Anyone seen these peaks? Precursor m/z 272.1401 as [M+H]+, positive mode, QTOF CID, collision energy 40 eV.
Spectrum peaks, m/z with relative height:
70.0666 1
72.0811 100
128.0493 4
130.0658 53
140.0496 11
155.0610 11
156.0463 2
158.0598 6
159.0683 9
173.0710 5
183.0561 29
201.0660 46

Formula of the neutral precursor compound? C15H17N3O2
2D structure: CN(C(=O)NCc1cc(=O)[nH]c2ccccc12)C1CC1
